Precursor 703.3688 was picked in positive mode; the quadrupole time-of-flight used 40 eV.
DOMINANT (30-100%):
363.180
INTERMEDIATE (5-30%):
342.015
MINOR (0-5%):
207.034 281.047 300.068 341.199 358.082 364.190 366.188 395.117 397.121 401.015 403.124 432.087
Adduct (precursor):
[2M+Na]+
Q: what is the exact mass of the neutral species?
340.1899
What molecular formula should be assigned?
C19H24N4O2
Which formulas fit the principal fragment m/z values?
363.180 C19H24N4NaO2+
Functional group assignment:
amide, tertiary amine, benzene ring, indole, piperazine
Which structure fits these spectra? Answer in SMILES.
O=C(CCN1CCN(C(=O)c2cccc3cc[nH]c23)CC1)NC1CC1
Molecule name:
N-cyclopropyl-3-[4-(1H-indole-7-carbonyl)piperazin-1-yl]propanamide
